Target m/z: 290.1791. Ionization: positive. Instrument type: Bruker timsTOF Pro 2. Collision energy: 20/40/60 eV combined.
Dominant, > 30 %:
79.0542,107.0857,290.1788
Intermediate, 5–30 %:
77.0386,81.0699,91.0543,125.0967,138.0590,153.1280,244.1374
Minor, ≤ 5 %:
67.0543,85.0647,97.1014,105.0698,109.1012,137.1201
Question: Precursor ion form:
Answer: [M+H]+
Question: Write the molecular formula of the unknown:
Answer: C14H27NO3S
Question: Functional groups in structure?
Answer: tertiary amine
Question: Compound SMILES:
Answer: S(C)(=O)(=O)CCN(C)C1CC(OCC)C12CCCC2
